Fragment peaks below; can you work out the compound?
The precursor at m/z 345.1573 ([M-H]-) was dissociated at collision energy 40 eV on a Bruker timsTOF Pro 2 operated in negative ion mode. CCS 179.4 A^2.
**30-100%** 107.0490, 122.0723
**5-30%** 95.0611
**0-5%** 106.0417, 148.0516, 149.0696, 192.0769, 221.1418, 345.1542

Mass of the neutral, [M-H]- basis: 345.1573 + 1.0073 = 346.1646 Da
54 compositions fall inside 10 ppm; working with C17H22N4O4 (+1.4 ppm; RDBE 9).
Assigned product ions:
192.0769 C9H10N3O2-, loss of C8H11NO2
148.0516 C7H6N3O-, loss of C10H15NO3
122.0723 C6H8N3-, loss of C11H13NO4
107.0490 C7H7O-, loss of C10H14N4O3
106.0417 C5H4N3-, loss of C12H17NO4
Product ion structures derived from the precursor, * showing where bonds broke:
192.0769 *C1CCC(C(=O)O)N1c1cnn(C)c1
Our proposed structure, CCN(Cc1ccoc1)C(=O)C1CCC(C(=O)O)N1c1cnn(C)c1, matches the formula C17H22N4O4.
